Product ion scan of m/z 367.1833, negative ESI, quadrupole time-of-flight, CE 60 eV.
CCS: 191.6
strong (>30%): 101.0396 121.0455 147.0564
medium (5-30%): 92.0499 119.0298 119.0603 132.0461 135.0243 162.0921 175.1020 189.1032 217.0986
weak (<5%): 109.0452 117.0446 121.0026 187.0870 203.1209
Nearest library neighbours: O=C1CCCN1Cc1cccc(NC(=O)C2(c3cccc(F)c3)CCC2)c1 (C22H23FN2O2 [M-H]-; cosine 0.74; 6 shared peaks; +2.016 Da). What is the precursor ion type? [M-H]-. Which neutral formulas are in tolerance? C22H25FN2O2 (+1.5 ppm), C15H30FN2O5P (+8.0 ppm), C12H29ClN8OS (+8.7 ppm), C13H29ClN6O4 (-9.0 ppm), C27H25F (-9.4 ppm); 54 CHNOPSFCl formulas within 10 ppm. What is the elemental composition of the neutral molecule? C22H25FN2O2. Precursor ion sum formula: C22H24FN2O2-. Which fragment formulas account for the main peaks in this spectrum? 147.0564 C8H7N2O-; 121.0455 C8H6F-; 101.0396 C8H5-. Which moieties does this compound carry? amide; benzene ring; aryl fluoride. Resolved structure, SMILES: CC(C)C(=O)Nc1cccc(CNC(=O)C2(c3cccc(F)c3)CCC2)c1.
